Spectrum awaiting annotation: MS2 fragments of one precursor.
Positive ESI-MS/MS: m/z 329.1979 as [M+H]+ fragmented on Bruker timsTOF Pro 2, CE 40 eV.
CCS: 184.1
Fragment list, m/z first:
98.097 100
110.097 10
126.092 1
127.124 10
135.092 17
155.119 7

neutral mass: 328.1899
precursor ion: C18H25N4O2+
fragments: 135.092 C8H11N2+; 110.097 C7H12N+; 98.097 C6H12N+
formula: C18H24N4O2
rdbe: 9
groups: amide, tertiary amine, benzene ring, piperidine
smiles: Cc1ccccc1Cc1nnc(CN2CCCCC2(C)C(N)=O)o1
